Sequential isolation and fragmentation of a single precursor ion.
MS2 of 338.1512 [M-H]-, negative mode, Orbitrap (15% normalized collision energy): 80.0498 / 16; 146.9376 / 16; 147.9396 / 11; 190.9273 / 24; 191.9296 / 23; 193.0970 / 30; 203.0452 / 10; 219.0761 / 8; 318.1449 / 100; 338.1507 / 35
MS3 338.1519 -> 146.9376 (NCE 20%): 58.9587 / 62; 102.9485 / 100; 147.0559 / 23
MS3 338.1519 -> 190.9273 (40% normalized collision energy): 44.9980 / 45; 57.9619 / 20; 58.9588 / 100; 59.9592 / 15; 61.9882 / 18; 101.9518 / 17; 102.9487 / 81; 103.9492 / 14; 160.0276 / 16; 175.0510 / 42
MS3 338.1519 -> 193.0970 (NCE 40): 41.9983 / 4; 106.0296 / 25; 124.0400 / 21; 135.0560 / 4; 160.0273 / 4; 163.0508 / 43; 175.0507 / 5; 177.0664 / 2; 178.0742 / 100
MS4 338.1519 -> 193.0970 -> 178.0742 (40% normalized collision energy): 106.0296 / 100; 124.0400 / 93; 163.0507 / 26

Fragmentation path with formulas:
C16H21FN3O4- -(C6H8FNO2)-> C10H13N2O2- -(CH3)-> C9H10N2O2-
Question: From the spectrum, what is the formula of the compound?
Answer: C16H22FN3O4
Question: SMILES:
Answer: COc1cc(C(=O)N(C)C)ccc1NC(=O)N1CCC(F)(CO)C1
